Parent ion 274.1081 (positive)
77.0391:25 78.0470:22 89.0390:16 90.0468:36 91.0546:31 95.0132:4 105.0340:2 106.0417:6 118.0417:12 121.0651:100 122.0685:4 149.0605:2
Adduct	[M+H]+
Candidate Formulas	C15H15NO4 (+2.6 ppm), C10H21F2NOS2 (-8.9 ppm), C15H16ClN3 (-9.0 ppm), C6H14F3N7S (+9.1 ppm); 25 CHNOPSFCl formulas within 10 ppm
Formula	C15H15NO4
Fragments	121.0651 C8H9O+; 118.0417 C8H6O+; 106.0417 C7H6O+; 91.0546 C7H7+; 90.0468 C7H6+; 89.0390 C7H5+; 78.0470 C6H6+; 77.0391 C6H5+
Smiles	COC(=O)c1ccc(CN(C)C(=O)c2ccco2)cc1
Instrument	Bruker timsTOF Pro 2
Collision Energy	60 eV
Ccs	162.8
